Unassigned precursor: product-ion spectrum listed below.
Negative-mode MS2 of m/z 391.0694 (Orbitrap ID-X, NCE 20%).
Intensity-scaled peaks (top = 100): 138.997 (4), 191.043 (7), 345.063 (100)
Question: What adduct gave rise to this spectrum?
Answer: [M+HCOO]-
Question: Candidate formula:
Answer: C13H13F3N4O2S
Question: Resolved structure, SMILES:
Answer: O=C(Cn1nc(C(F)(F)F)c2c1CCOC2)NCc1nccs1
